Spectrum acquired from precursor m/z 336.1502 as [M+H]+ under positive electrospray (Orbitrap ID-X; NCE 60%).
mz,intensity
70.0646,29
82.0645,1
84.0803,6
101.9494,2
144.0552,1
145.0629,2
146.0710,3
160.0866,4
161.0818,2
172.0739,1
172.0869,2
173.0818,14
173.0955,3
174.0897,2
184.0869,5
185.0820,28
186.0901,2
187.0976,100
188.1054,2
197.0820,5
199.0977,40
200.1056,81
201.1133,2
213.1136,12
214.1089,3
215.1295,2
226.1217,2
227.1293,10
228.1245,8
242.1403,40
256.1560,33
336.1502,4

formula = C15H21N5O2S
precursor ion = C15H22N5O2S+
fragments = 256.1560 C14H18N5+; 242.1403 C13H16N5+; 200.1056 C11H12N4+; 199.0977 C11H11N4+; 187.0976 C10H11N4+; 185.0820 C10H9N4+; 173.0818 C9H9N4+; 70.0646 C4H8N+
diagnostic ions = 84.0803 = tetrahydropyridinium (piperidine type)
smiles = n1c(C)nc(N2CCC(N(C)S(C)(=O)=O)CC2)c2ccncc12
